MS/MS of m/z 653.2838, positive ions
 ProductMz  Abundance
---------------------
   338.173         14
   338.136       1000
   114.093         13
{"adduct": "[2M+Na]+", "formula": "C18H21NO4", "precursor_ion": "C36H42N2NaO8+", "smiles": "O=C(O)C1CC12CCN(C(=O)Cc1ccc3c(c1)CCO3)CC2", "instrument": "Bruker timsTOF Pro 2", "collision_energy": "20 eV", "ccs": "239.2"}
